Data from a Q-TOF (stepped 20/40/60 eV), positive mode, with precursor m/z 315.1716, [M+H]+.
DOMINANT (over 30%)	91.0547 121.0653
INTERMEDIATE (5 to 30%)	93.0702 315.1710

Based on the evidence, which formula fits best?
C18H22N2O3
Putative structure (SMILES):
COc1ccccc1CNC1CCN(C(=O)c2ccco2)CC1
